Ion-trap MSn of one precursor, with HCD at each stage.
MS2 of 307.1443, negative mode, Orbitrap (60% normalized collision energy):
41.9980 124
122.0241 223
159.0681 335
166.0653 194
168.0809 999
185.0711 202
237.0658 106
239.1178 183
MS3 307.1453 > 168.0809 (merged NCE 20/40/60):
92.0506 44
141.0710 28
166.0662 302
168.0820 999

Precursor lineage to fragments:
C19H19N2O2- -(C7H9NO2)-> C12H10N-
Question: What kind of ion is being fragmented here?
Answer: [M-H]-
Question: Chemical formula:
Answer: C19H20N2O2
Question: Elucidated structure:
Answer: CCN(C(=O)c1cccc(NC(=O)C2CC2)c1)c1ccccc1
Question: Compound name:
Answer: 3-[(cyclopropylcarbonyl)amino]-N-ethyl-N-phenylbenzamide
